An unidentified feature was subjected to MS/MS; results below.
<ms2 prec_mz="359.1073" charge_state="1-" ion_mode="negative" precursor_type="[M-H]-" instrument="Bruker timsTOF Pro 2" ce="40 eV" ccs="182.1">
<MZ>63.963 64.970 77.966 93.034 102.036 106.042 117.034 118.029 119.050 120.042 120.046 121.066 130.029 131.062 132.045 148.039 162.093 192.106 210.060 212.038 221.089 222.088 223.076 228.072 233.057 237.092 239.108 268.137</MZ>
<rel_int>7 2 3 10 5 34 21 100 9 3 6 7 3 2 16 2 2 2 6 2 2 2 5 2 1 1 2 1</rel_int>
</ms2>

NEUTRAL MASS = 360.1144
FRAGMENTS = 132.045 C8H6NO-; 118.029 C7H4NO-; 117.034 C8H5O-; 106.042 C7H6O-; 93.034 C6H5O-
FORMULA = C18H20N2O4S
SMILES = CCOc1cccc(C(C)NS(=O)(=O)Cc2noc3ccccc23)c1
